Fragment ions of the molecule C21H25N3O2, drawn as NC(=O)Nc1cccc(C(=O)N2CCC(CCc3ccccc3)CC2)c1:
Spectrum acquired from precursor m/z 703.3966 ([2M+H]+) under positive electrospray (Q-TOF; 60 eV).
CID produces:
- 131.0835 9
- 146.0228 7 = C8H4NO2+
- 335.1736 92 = C21H23N2O2+
- 352.2026 100 = C21H26N3O2+
CCS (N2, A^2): 266.9
